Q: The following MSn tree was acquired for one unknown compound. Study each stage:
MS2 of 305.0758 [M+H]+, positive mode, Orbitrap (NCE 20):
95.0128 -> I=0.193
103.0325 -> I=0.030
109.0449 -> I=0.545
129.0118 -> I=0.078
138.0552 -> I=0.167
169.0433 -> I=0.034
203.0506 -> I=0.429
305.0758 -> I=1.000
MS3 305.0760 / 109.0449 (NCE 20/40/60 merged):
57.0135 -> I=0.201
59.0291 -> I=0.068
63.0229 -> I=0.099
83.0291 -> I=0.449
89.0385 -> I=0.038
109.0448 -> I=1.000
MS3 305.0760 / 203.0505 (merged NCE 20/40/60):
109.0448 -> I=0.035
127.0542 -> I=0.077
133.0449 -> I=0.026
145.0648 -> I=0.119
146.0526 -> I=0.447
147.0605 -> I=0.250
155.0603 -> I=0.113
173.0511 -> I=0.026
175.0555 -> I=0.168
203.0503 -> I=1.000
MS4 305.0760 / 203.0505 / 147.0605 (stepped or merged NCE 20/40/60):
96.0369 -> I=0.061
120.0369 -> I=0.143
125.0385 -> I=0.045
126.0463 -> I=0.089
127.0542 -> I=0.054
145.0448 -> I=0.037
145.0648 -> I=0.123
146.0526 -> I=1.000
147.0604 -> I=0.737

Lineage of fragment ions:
C15H14FN2O2S+, minus C8H8N2O2S gives C7H6F+
1. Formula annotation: C15H13FN2O2S
2. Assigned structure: O=C(c1ccco1)N1CCN=C1SCc1cccc(F)c1
